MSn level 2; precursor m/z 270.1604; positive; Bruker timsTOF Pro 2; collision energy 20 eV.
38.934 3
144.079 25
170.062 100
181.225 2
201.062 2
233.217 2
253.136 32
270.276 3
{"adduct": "[M+H]+", "neutral_mass": "269.1528", "candidate_formulas": "C8H21ClFN7 (+0.1 ppm), C16H19N3O (+1.2 ppm), C14H24NO2P (-5.0 ppm), C11H19F4N3 (+6.0 ppm), C12H25ClFNO2 (-9.9 ppm); 13 CHNOPSFCl formulas within 10 ppm", "formula": "C16H19N3O", "precursor_ion": "C16H20N3O+", "groups": "amide; primary amine; benzene ring; pyridine", "smiles": "Cc1ccc2cc(C(=O)NCC3(CN)CC3)ccc2n1"}
